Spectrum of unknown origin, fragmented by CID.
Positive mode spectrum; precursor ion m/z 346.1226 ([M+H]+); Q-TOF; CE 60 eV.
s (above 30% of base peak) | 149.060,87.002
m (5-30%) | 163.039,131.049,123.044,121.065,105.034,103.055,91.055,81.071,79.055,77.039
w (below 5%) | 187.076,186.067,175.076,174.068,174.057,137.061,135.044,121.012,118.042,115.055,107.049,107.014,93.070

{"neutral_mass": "345.1147", "precursor_ion": "C17H20N3O3S+", "fragments": "149.060 C9H9O2+, 123.044 C7H7O2+, 121.065 C8H9O+, 105.034 C7H5O+, 87.002 C2H3N2S+, 81.071 C6H9+, 79.055 C6H7+, 77.039 C6H5+", "diagnostic_ions": "77.039 = phenyl", "formula": "C17H19N3O3S", "rdbe": "10", "groups": "amide, benzene ring", "smiles": "O=C(NCC1(c2ccc3c(c2)OCCO3)CCCC1)c1cnns1", "name": "N-{[1-(2,3-dihydro-1,4-benzodioxin-6-yl)cyclopentyl]methyl}-1,2,3-thiadiazole-5-carboxamide"}
